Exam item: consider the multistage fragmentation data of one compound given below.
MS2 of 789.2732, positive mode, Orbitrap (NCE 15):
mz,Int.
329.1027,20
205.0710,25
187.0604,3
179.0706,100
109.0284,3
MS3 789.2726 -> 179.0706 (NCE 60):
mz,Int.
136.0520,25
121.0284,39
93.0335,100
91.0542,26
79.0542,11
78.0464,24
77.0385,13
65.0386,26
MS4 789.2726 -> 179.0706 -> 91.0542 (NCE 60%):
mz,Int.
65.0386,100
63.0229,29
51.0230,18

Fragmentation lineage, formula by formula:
C37H45N2O17+ -(C27H34N2O14)-> C10H11O3+ -(C3H4O3)-> C7H7+
1. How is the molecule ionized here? [M+NH4]+
2. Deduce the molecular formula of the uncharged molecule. C37H41NO17
3. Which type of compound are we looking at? Phenylpropanoids and polyketides > Tannins > Hydrolyzable tannins
4. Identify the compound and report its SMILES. COc1cc(C)c(C(=O)Oc2cc(C)c(C(=O)Oc3cc(C)c(C(=O)NC(C)C(=O)O)c(O)c3)c(OC3OC(CO)C(O)C(O)C3OC(C)=O)c2)c(OC)c1
5. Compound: Amidepsine H
